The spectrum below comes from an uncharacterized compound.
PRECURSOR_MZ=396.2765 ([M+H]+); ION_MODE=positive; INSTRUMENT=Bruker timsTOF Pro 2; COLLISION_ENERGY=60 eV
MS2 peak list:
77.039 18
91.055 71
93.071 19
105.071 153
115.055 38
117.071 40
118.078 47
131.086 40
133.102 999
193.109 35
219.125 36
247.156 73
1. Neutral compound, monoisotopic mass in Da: 395.2685
2. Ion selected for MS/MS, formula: C23H34N5O+
3. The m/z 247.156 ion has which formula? C13H19N4O+
4. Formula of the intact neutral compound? C23H33N5O
5. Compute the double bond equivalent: 10
6. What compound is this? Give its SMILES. c1(C)cc(C)c(CNC2CCCN(c3cc(N4CCOCC4)ncn3)C2)c(C)c1
7. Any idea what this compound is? 1-[6-(morpholin-4-yl)pyrimidin-4-yl]-N-[(2,4,6-trimethylphenyl)methyl]piperidin-3-amine
